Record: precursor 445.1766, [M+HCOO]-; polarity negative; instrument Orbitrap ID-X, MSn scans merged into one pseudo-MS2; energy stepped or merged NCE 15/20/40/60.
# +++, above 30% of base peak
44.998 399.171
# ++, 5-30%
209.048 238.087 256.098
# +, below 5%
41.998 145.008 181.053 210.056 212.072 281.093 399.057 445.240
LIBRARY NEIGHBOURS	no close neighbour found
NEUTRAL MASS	400.1787
FORMULA	C25H24N2O3
NEUTRAL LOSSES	CH2O2 (formic acid from the adduct) to 399.171
RDBE	15
SMILES	CCN1C(=O)c2ccccc2Oc2ccc(C(=O)NCC(C)c3ccccc3)cc21
NAME	10-ETHYL-11-OXO-N-(2-PHENYLPROPYL)-10,11-DIHYDRODIBENZO[B,F][1,4]OXAZEPINE-8-CARBOXAMIDE
